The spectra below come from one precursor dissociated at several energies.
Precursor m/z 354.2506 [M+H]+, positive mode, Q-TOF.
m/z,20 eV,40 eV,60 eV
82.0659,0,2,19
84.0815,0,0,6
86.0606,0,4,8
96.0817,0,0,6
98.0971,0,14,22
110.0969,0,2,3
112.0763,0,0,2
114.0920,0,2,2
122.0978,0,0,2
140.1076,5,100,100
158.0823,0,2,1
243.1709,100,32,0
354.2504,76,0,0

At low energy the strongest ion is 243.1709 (C12H23N2O3+), but at high energy 140.1076 (C8H14NO+) outgrows it.
Main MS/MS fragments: 243.1709 C12H23N2O3+, 140.1076 C8H14NO+, 98.0971 C6H12N+, 82.0659 C5H8N+
Q: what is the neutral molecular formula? C17H31N5O3
SMILES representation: CCn1c(C)nnc1CN1CC(COCC(=O)N(C)C)OC(C)(C)C1
